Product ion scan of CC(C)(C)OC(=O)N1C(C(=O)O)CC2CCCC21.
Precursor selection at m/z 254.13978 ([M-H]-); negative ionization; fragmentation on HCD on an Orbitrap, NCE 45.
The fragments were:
mz,relative abundance
57.03396,2
73.06521,3
152.07075,7
154.08638,100
180.06561,5
254.13876,6
